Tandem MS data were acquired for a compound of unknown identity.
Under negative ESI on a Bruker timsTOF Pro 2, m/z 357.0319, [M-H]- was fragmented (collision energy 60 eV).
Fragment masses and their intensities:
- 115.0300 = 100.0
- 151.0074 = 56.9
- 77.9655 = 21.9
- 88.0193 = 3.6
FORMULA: C14H15ClN2O5S
SMILES: N#Cc1ccc(S(=O)(=O)NCC2(C(=O)O)CCOCC2)c(Cl)c1
